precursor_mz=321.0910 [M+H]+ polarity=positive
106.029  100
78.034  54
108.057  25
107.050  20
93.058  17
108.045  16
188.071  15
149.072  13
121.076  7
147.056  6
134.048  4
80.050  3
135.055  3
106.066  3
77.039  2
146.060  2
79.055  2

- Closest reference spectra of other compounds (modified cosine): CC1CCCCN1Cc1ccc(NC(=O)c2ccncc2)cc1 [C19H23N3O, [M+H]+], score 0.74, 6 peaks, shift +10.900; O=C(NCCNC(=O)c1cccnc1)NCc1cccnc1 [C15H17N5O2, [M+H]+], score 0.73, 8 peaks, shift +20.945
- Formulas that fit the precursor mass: C15H16N2O4S (+2.0 ppm), C12H15ClF2N4O2 (-4.5 ppm), C12H20N2O4S2 (-8.5 ppm); 78 CHNOPSFCl formulas within 10 ppm
- Elemental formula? C15H16N2O4S
- Exam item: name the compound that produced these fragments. 3-(5-methylfuran-2-yl)-4-(pyridine-3-carbonyl)-1lambda6-thiomorpholine-1,1-dione
- Proposed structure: c1ccc(C(=O)N2CCS(=O)(=O)CC2c2ccc(C)o2)cn1
- Instrument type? Bruker timsTOF Pro 2
- Which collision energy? 40 eV
- Collision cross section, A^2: 174.9
